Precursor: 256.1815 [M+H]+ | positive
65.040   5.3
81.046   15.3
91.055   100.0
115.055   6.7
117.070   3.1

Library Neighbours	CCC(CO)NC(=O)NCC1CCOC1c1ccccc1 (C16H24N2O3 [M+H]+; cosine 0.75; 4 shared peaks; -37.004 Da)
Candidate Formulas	C13H22FN3O (-1.8 ppm), C16H21N3 (+2.6 ppm), C15H26ClN (-4.5 ppm); 5 CHNOPSFCl formulas within 10 ppm
Formula	C16H21N3
Diagnostic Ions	91.055 = benzyl/tropylium
Smiles	c1ccc(C(CC2CCC2)NCc2ncc[nH]2)cc1
Instrument	Bruker timsTOF Pro 2
Collision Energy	60 eV
Ccs	164.1
